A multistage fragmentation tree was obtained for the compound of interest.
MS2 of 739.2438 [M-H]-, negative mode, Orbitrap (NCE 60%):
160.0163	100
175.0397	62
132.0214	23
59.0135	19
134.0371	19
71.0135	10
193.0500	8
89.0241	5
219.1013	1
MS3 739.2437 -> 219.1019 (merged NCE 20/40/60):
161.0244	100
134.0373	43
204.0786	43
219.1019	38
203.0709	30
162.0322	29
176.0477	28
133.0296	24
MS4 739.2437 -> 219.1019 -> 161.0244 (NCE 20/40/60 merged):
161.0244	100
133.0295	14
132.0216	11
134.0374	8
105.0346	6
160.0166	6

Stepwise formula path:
C34H43O18- -(C21H28O15)-> C13H15O3- -(C4H10)-> C9H5O3-
formula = C34H44O18
smiles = C(O)C1OC(Oc2ccc(COC(=O)C(OC3OC(CO)C(O)C(O)C3O)C(C)(C)OC(=O)C=Cc3ccc(O)c(OC)c3)cc2)C(O)C(O)C1O
